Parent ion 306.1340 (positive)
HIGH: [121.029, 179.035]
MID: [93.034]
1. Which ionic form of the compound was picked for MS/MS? [M+H]+
2. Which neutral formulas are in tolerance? C9H19N7O3S (-0.9 ppm), C16H19NO5 (+1.3 ppm), C11H22F3NO3S (-1.7 ppm), C11H19F4NO4 (+5.6 ppm), C13H23NO5S (-9.7 ppm); 30 CHNOPSFCl formulas within 10 ppm
3. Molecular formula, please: C16H19NO5
4. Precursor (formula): C16H20NO5+
5. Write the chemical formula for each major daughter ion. 179.035 C9H7O4+, 121.029 C7H5O2+, 93.034 C6H5O+
6. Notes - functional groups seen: carboxylic acid; amide; benzene ring
7. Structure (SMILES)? c1cc(OCC(=O)O)ccc1C(=O)N1CCOCC2(CC2)C1
8. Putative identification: 2-(4-{5-oxa-8-azaspiro[2.6]nonane-8-carbonyl}phenoxy)acetic acid
9. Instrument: Bruker timsTOF Pro 2
10. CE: 40 eV
11. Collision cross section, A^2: 172.8
